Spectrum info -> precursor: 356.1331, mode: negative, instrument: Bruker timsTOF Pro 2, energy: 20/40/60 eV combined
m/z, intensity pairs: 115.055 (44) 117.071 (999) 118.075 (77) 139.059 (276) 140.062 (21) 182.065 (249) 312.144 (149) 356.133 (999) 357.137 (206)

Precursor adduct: [M-H]-. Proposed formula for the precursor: C20H22NO3S-. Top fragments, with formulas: 312.144 C19H22NOS-; 182.065 C9H12NOS-; 139.059 C8H11S-; 117.071 C9H9-; 115.055 C9H7-. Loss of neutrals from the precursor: CO2 (carbon dioxide) to 312.144. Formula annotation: C20H23NO3S. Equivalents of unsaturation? 10. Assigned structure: CCCc1cc(C(=O)N2CC(C(=O)O)C(c3ccccc3)C2)sc1C. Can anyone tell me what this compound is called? rac-(3R,4R)-1-(5-methyl-4-propylthiophene-2-carbonyl)-4-phenylpyrrolidine-3-carboxylic acid.
